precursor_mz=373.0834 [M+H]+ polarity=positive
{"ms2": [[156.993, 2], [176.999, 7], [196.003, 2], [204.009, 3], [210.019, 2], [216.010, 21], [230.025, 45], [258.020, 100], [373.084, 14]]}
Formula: C16H15F3N2O3S
Fragments: 258.020 C11H7F3NOS+
Groups: carboxylic acid, amide, benzene ring, pyrrolidine, thiazole, trifluoromethyl
Name: 1-{3-[5-(trifluoromethyl)-1,3-benzothiazol-2-yl]propanoyl}pyrrolidine-2-carboxylic acid
Smiles: O=C(O)C1CCCN1C(=O)CCc1nc2cc(C(F)(F)F)ccc2s1
Instrument: Bruker timsTOF Pro 2
Collision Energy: 20/40/60 eV combined
Ccs: 181.3
